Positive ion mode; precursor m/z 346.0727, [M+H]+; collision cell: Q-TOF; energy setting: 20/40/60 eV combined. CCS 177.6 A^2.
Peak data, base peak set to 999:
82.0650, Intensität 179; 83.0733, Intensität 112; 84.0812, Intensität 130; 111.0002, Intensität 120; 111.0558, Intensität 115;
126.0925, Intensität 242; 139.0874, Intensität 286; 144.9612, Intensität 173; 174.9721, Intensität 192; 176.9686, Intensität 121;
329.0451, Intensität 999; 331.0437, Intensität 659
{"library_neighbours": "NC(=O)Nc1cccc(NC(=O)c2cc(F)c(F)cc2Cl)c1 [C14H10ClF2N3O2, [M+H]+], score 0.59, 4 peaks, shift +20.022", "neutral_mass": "345.0647", "formula": "C14H17Cl2N3O3", "neutral_losses": "H3N (ammonia) to 329.0451", "smiles": "NC(=O)NC1CCN(C(=O)COc2ccc(Cl)c(Cl)c2)CC1"}
